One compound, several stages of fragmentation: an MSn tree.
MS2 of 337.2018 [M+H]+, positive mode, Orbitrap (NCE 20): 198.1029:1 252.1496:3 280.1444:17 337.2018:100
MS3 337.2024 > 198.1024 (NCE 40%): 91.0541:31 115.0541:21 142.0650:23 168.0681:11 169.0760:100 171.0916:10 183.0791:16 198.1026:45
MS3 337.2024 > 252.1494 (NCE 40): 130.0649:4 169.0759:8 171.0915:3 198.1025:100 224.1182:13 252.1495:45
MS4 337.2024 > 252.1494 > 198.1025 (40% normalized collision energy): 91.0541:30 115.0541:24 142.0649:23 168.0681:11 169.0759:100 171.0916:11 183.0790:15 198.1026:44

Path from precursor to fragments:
C20H25N4O+ -(C8H13NO)-> C12H12N3+
C20H25N4O+ -(C4H7NO)-> C16H18N3+ -(C4H6)-> C12H12N3+
Q: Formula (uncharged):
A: C20H24N4O
Q: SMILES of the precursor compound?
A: Cc1ccccc1-c1ccc(N2CCC(C(=O)NC3CC3)CC2)nn1
